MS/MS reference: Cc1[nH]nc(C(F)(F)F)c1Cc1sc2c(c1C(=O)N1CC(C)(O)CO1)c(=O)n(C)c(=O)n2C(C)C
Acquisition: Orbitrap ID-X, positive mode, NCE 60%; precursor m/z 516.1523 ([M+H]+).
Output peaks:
286.0262 <87>  294.0153 <100>  304.0378 <89> [C13H10N3O4S+]  312.0257 <42>  314.0215 <40>  343.0474 <46>  356.0192 <55>  371.0431 <90> [C14H10F3N4O3S+]
